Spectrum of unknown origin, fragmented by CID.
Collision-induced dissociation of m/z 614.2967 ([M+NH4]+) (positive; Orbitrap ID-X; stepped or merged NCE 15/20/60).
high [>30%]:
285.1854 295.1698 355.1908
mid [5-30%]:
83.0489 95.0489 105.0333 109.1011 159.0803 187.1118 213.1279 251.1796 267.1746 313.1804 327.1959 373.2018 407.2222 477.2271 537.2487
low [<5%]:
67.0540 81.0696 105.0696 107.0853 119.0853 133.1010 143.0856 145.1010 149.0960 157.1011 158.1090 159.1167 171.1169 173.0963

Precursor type [M+NH4]+; M(neutral) = 614.2967 - 18.0338 = 596.2629 Da.
At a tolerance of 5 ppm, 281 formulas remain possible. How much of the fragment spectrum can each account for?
C26H40N6O8S +0.1 ppm, 100%
C34H44O5S2 -0.2 ppm, 100%
C29H37ClN8O4 +0.4 ppm, 100%
C33H40O10 +1.2 ppm, 100%
Result: C33H40O10 (+1.2 ppm, RDBE 14). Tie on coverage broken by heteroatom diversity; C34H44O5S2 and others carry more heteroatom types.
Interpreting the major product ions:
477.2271 C29H33O6+, loss of C4H11NO4
373.2018 C22H29O5+, loss of C11H15NO5
355.1908 C22H27O4+, loss of C11H17NO6
105.0333 C7H5O+, loss of C26H39NO9; benzoyl
83.0489 C5H7O+, loss of C28H37NO9
Which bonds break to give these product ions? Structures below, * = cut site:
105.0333 *C(=O)c1ccccc1
Formula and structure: C33H40O10; C12C(OC(C)=O)C(C)=CC(=O)C(OC(C)=O)C(C)(C)C=CC(C)C(=O)C1(OC(C)=O)CC(C)C2OC(=O)c1ccccc1
Is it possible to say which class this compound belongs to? Prenol lipids / Diterpenoids
